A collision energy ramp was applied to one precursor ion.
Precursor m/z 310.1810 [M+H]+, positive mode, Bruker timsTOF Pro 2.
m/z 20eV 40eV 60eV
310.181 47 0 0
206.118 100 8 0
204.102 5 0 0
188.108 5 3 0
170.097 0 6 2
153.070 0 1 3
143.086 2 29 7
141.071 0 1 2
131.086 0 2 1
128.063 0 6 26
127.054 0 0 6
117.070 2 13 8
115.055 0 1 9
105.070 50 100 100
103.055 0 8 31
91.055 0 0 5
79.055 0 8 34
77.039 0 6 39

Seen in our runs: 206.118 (C12H16NO2+) tops the low-energy scan, 105.070 (C8H9+) tops the high-energy scan.
- Formula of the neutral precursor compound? C20H23NO2
- Candidate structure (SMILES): c1ccc(C(C)N2CCC(c3ccccc3C(=O)O)CC2)cc1
